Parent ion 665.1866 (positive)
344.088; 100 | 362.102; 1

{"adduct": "[2M+Na]+", "formula": "C14H15F4NO3", "instrument": "Bruker timsTOF Pro 2", "collision_energy": "stepped 20/40/60 eV", "ccs": "249.8"}
